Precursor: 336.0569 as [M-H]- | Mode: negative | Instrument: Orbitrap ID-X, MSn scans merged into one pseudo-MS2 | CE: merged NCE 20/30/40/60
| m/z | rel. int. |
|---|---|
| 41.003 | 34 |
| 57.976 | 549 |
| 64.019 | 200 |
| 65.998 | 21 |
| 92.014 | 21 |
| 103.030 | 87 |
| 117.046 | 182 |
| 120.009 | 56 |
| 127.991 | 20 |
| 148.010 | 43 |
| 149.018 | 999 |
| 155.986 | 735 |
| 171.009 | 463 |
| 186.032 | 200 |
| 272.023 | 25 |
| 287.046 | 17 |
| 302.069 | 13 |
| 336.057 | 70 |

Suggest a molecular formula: C15H16ClN3O2S
Which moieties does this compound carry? methoxy, aniline nitrogen, benzene ring, pyridine, aryl chloride
Structure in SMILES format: COc1cc(NC(=S)NCc2cccnc2)c(OC)cc1Cl
